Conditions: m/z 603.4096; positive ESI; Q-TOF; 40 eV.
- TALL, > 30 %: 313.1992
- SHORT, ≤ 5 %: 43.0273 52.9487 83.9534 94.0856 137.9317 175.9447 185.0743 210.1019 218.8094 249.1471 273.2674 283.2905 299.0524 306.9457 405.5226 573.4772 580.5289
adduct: [2M+Na]+
neutral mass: 290.2107
formula: C16H26N4O
rdbe: 6
smiles: C1CCC(C2CCCC2)N1CC(=O)Nc1c(C)n[nH]c1C
